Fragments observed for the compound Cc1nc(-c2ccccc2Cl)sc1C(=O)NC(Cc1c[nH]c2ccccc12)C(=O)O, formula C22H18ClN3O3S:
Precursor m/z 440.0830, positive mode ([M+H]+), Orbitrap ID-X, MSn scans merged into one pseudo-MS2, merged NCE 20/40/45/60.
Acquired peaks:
[44.9794, 0.26] / [70.9950, 0.76] / [73.0106, 0.12] / [115.0542, 0.13] = C9H7+ / [130.0652, 0.04] = C9H8N+ / [138.0106, 0.15] / [140.0495, 0.05] = C10H6N+ / [142.0652, 0.05] = C10H8N+ / [143.0730, 0.22] = C10H9N+ / [154.9717, 0.19] / [166.9719, 0.07] / [167.0605, 0.06] = C11H7N2+ / [185.0711, 0.22] = C11H9N2O+ / [207.9984, 0.48] = C10H7ClNS+ / [209.0062, 0.06] / [210.0140, 0.68] = C10H9ClNS+ / [235.9932, 1.00] = C11H7ClNOS+ / [265.0196, 0.05] = C12H10ClN2OS+ / [394.0779, 0.04] = C21H17ClN3OS+ / [440.0838, 0.24] = C22H19ClN3O3S+
